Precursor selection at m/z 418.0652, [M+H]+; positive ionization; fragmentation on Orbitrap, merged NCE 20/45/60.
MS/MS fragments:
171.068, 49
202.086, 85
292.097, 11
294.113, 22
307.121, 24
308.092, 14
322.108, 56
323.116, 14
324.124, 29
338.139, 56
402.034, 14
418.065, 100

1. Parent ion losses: BrH (hydrogen bromide) to 338.139
2. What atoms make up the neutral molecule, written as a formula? C20H20BrNO4
3. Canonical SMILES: COc1cc2ccnc(Cc3cc(OC)c(OC)cc3Br)c2cc1OC
